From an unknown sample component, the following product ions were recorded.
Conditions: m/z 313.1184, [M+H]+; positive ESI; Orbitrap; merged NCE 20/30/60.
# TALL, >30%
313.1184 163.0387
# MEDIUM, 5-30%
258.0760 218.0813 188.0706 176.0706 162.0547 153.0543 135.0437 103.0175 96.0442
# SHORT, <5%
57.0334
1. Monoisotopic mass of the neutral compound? 312.1110
2. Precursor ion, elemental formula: C17H17N2O4+
3. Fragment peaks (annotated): 218.0813 C12H12NO3+, 163.0387 C9H7O3+, 162.0547 C9H8NO2+, 135.0437 C8H7O2+, 96.0442 C5H6NO+
4. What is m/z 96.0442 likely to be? C5H6NO+
5. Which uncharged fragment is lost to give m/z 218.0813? C5H5NO
6. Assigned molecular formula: C17H16N2O4
7. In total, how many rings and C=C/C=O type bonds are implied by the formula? 11
8. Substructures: ester, amide, methoxy, benzene ring, pyridine
9. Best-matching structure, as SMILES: COC(=O)c1ccc(C(=O)N2CC(Oc3cccnc3)C2)cc1
10. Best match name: methyl 4-[3-(pyridin-3-yloxy)azetidine-1-carbonyl]benzoate
